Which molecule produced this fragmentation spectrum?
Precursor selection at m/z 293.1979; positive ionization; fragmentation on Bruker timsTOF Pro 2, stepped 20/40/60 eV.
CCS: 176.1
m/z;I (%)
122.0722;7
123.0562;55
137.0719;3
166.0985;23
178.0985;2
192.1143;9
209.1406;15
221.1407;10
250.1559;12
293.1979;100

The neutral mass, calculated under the [M+H]+ assumption, is 293.1979 - 1.0073 = 292.1906 Da.
10 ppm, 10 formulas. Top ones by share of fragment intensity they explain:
C15H24N4O2 +2.4 ppm, 100%
C13H29N2O3P -3.3 ppm, 53%
C10H25ClN8 +5.3 ppm, 77%
We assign C15H24N4O2, which fits the MS/MS peaks best (+2.4 ppm; RDBE = 6).
Explained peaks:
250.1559 C13H20N3O2+, loss of C2H5N
221.1407 C11H17N4O+, loss of C4H8O
209.1406 C10H17N4O+, loss of C5H8O
192.1143 C10H14N3O+, loss of C5H11NO
166.0985 C8H12N3O+, loss of C7H13NO
123.0562 C6H7N2O+, loss of C9H18N2O
122.0722 C6H8N3+, loss of C9H17NO2
Confirmed: C1(N2CCN(C(=O)c3cc(CC)n[nH]3)CC2)CCOCC1 (C15H24N4O2).
